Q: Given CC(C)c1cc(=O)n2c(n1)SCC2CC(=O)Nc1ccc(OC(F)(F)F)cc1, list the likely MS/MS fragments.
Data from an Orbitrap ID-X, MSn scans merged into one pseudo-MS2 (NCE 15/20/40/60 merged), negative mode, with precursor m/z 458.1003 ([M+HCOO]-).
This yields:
  41.9984;2
  57.9752;10
  84.9907;22
  109.0771;2
  132.0329;80
  135.0365;4
  135.0563;2
  169.0435;9
  201.0280;100
  209.0745;2
  312.0962;50
